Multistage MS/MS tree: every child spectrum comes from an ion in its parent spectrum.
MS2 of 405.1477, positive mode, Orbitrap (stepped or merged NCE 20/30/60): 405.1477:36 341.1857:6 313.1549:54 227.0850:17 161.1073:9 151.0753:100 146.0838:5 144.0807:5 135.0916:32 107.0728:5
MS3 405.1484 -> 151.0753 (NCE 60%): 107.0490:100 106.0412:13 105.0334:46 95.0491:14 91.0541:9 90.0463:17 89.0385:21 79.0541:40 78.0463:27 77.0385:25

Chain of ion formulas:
C20H25N2O5S+ -(C11H14N2O3S)-> C9H11O2+
How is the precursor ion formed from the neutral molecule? [M+H]+. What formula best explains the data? C20H24N2O5S. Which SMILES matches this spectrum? COc1ccc(CC(=O)Nc2cc(N3CCCS3(=O)=O)ccc2C)cc1OC.
